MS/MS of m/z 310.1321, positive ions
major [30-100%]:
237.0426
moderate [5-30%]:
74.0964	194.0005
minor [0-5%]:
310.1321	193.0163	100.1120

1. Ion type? [M+H]+
2. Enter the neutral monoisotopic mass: 309.1244
3. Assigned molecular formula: C15H20ClN3O2
4. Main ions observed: 237.0426 C11H10ClN2O2+; 194.0005 C9H5ClNO2+; 74.0964 C4H12N+
5. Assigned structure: c1(C(=O)NCCN(CC)CC)cc(C#N)c(Cl)cc1OC
6. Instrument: Orbitrap ID-X
7. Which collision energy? 30% (normalized)
